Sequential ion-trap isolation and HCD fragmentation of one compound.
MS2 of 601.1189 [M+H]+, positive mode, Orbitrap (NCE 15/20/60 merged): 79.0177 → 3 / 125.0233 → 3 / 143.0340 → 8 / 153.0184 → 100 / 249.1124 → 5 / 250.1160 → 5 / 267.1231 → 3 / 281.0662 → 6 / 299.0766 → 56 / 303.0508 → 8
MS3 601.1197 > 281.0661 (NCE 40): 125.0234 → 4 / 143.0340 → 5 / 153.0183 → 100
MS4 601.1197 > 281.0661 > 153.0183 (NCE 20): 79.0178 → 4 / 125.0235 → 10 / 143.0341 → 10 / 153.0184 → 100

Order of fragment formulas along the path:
C28H25O15+ -(C15H12O8)-> C13H13O7+ -(C6H8O3)-> C7H5O4+
Formula	C28H24O15
Name	3''-Galloylquercitrin
Smiles	CC1OC(Oc2c(-c3ccc(O)c(O)c3)oc3cc(O)cc(O)c3c2=O)C(O)C(OC(=O)c2cc(O)c(O)c(O)c2)C1O
